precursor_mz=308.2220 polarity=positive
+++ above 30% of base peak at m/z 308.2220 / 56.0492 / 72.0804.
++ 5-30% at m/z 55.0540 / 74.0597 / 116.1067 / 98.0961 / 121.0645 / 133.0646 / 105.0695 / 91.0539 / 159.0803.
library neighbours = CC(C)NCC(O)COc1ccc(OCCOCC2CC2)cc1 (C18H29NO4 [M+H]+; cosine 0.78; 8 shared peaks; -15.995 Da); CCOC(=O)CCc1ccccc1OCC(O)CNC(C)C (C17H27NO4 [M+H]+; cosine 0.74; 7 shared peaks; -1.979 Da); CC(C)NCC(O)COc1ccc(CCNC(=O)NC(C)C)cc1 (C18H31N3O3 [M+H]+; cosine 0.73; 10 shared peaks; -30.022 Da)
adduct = [M+H]+
formula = C18H29NO3
precursor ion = C18H30NO3+
fragments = 72.0804 C4H10N+; 56.0492 C3H6N+; 55.0540 C4H7+
smiles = CC(C)NCC(O)COc1ccc(CCOCC2CC2)cc1
name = Levobetaxolol
instrument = Orbitrap ID-X
collision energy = NCE 20/45/60 merged
